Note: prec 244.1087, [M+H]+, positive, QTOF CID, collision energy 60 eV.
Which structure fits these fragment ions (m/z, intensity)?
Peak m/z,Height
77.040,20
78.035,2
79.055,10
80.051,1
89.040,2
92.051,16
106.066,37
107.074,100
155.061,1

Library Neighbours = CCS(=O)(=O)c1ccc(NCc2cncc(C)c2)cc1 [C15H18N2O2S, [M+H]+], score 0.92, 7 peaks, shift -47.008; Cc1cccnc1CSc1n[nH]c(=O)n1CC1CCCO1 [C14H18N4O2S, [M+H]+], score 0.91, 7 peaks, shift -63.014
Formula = C13H13N3O2
Smiles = Cc1cccc(CNc2cccc(C(=O)O)n2)n1
